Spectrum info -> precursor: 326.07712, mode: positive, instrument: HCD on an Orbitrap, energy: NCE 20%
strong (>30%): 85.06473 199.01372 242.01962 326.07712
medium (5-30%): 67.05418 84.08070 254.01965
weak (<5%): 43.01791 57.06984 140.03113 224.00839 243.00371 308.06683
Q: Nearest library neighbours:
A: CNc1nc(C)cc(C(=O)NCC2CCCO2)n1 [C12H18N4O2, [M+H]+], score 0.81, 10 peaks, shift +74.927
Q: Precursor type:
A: [M+H]+
Q: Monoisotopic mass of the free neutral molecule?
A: 325.0697
Q: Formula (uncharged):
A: C14H13F2N3O2S
Q: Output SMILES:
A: c1ccc(F)c(-c2nnc(C(=O)NCC3CCCO3)s2)c1F
